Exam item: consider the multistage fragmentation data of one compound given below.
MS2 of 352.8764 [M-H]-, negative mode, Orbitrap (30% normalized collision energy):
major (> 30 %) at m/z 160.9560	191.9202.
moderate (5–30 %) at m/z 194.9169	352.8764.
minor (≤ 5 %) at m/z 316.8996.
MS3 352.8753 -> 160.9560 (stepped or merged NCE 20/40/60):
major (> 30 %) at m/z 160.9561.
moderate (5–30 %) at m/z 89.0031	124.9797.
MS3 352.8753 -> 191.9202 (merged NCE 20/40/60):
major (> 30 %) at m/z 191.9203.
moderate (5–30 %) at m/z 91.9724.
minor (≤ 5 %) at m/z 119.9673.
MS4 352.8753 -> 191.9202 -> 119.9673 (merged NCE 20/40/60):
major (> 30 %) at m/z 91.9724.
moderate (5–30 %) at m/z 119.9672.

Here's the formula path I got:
C12H5Cl4O2S- -(C6H2Cl2OS)-> C6H3Cl2O-
C12H5Cl4O2S- -(C6H3Cl2O)-> C6H2Cl2OS-
FORMULA: C12H6Cl4O2S
NAME: bithionol
SMILES: Oc1c(Cl)cc(Cl)cc1Sc1cc(Cl)cc(Cl)c1O
